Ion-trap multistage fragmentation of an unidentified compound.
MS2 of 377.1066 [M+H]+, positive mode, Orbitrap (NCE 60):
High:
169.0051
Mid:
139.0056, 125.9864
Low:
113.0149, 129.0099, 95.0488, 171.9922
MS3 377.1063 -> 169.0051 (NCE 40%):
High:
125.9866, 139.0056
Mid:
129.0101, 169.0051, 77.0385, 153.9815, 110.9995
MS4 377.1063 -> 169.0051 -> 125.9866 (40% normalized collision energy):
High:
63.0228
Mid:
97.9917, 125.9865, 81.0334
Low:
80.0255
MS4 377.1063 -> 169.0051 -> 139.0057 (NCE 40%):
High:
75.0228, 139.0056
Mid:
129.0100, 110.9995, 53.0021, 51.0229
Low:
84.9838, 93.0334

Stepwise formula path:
C19H19ClFN2O3+ -(C11H13FN2O)-> C8H6ClO2+ -(C2H3O)-> C6H3ClO+
Molecular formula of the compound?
C19H18ClFN2O3
Structure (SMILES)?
N1(c2ccc(F)cc2)CC(CNC(=O)c2cc(Cl)ccc2OC)CC1=O
